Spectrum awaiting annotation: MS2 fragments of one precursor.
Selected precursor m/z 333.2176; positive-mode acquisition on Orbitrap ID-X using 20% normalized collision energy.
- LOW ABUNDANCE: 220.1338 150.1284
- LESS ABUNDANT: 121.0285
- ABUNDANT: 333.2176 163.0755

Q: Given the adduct [M+H]+, what is the neutral mass? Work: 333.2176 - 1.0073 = 332.2103 Da.
Filtering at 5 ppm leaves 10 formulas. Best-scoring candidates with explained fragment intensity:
C19H28N2O3 +1.0 ppm, 96%
C12H28N8OS -1.1 ppm, 6%
C14H29ClN6O +3.6 ppm, 6%
C17H33O4P -4.0 ppm, 0%
C13H29N6O2P +4.1 ppm, 4%
Going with C19H28N2O3 here - most fragments fit it, +1.0 ppm off, RDBE 7.
Top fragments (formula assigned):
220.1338 C13H18NO2+, loss of C6H11NO
163.0755 C10H11O2+, loss of C9H18N2O
121.0285 C7H5O2+, loss of C12H24N2O
Cleavage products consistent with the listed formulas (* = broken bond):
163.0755 *C(=O)c1ccc(OC(C)C)cc1
121.0285 *Oc1ccc(C(*)=O)cc1
Identified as C(C)(C)Oc1ccc(C(=O)N2CCCN(C3CCOC3)CC2)cc1 (molecular formula C19H28N2O3).
